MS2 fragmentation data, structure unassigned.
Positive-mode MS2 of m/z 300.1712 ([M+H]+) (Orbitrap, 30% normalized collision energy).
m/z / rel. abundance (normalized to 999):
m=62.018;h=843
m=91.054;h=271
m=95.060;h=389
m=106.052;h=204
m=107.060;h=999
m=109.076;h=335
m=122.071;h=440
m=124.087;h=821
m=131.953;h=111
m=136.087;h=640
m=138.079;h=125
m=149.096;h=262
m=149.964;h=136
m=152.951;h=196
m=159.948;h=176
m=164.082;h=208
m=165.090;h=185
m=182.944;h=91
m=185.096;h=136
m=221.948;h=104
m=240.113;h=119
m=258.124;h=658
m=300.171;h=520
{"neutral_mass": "299.1634", "precursor_ion": "C17H22N3O2+", "fragments": "258.124 C14H16N3O2+; 124.087 C6H10N3+; 107.060 C6H7N2+", "formula": "C17H21N3O2", "rdbe": "9", "smiles": "CC(C)c1ccccc1OCC(=O)N1CCc2[nH]ncc2C1"}
